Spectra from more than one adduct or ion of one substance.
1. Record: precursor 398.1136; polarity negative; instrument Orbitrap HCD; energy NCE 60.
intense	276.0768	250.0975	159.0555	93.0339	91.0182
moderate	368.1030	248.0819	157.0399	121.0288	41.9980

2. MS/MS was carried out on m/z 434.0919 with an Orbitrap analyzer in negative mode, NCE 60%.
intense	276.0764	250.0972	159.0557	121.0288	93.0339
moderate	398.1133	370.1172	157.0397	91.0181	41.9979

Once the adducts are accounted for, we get 399.1209 from 398.1136 as [M-H]-; 399.1225 from 434.0919 as [M+Cl]-.
Question: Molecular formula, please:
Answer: C23H17N3O4
Question: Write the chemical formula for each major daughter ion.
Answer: from the [M+Cl]- precursor, 398.1133 C23H16N3O4-, 159.0557 C9H7N2O-, 93.0339 C6H5O-, 41.9979 CNO-
Question: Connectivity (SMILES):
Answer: c12cc(C(=O)Nc3cccc(-n4c(C)nc5ccccc5c4=O)c3)ccc1OCO2
